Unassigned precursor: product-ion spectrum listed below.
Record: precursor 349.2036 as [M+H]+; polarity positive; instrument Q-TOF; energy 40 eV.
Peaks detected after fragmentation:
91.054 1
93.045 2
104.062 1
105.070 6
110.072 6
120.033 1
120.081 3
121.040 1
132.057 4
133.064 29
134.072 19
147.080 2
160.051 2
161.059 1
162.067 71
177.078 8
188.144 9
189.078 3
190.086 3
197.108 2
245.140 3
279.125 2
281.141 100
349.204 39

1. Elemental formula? C21H24N4O
2. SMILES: Cc1nnc2ccc(C(=O)N(CCc3ccccc3)C3CCCC3)cn12
3. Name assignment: N-cyclopentyl-3-methyl-N-(2-phenylethyl)-[1,2,4]triazolo[4,3-a]pyridine-6-carboxamide
